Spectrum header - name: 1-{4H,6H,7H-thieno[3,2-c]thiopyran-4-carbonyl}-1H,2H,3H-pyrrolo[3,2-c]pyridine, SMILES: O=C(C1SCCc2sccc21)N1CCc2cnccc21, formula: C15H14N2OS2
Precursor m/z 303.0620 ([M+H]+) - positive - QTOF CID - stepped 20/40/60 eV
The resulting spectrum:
{"peak_list": [[111.0265,0.10],[121.0109,0.36],[121.0763,0.82],[122.0186,0.29],[139.9752,0.03],[154.9987,1.00],[303.0626,0.77]]}
CCS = 170.2
